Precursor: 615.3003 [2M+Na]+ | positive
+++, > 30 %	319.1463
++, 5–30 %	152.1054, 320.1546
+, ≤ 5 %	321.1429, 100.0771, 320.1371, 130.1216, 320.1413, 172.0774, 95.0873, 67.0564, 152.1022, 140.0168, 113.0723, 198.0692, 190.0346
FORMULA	C15H24N2O2S
SMILES	CC(Cc1ccsc1)NC(=O)NC1CCCCC1CO
INSTRUMENT	Bruker timsTOF Pro 2
COLLISION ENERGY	60 eV
CCS	242.5
